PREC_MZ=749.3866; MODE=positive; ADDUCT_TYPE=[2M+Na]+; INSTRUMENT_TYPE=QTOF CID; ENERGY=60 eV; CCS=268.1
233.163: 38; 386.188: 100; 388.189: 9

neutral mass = 363.1980
formula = C19H29N3O2S
fragments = 233.163 C12H22N2NaO+
rdbe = 7
smiles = CC1CCCN(C(=O)C2CCN(C(=O)NCCc3cccs3)CC2)C1
name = 4-(3-methylpiperidine-1-carbonyl)-N-[2-(thiophen-2-yl)ethyl]piperidine-1-carboxamide
